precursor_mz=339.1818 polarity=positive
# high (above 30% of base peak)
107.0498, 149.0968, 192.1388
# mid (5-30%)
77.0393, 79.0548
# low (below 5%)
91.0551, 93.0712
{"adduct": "[M+H]+", "candidate_formulas": "C19H22N4O2 (+0.7 ppm), C9H20F2N10O2 (+1.9 ppm), C13H27ClN4O4 (+7.2 ppm); 38 CHNOPSFCl formulas within 10 ppm", "formula": "C19H22N4O2", "fragments": "192.1388 C12H18NO+; 149.0968 C10H13O+; 107.0498 C7H7O+; 79.0548 C6H7+; 77.0393 C6H5+", "diagnostic_ions": "91.0551 = benzyl/tropylium; 77.0393 = phenyl", "smiles": "CC(C)Oc1cccc(CN(C)Cc2nc(-c3ccccn3)no2)c1", "instrument": "Bruker timsTOF Pro 2", "collision_energy": "20/40/60 eV combined", "ccs": "261.3"}
